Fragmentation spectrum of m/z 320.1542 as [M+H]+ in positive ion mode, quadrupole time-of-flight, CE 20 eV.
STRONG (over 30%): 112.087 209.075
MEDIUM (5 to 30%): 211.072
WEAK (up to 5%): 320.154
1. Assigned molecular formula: C15H21N5OS
2. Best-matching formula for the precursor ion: C15H22N5OS+
3. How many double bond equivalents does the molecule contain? 8
4. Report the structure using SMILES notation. O=C(NCCn1cccn1)Nc1nc2c(s1)CCCCCC2
